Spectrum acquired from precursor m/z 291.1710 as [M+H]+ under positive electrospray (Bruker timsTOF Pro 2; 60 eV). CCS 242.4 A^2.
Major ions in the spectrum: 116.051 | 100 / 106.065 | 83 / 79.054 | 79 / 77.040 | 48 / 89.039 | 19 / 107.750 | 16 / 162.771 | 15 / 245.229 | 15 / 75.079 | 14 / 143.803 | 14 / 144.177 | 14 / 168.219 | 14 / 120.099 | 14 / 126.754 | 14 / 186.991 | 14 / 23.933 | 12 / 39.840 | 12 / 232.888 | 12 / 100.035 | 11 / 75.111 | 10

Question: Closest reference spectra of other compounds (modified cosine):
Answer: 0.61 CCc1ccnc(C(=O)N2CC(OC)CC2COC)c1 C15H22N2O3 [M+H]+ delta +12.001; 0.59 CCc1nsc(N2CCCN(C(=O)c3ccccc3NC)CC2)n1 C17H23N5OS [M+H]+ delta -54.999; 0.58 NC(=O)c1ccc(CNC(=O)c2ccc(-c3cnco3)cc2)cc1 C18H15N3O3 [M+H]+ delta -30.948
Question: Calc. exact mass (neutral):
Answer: 290.1630
Question: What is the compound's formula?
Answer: C16H22N2O3
Question: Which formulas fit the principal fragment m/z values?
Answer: 116.051 C8H6N+; 106.065 C7H8N+; 79.054 C6H7+
Question: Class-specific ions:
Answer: 77.040 = phenyl
Question: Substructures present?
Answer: amide, benzene ring
Question: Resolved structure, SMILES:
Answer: C(NC(C)=O)c1ccc(C(=O)NC2COCC2(C)C)cc1
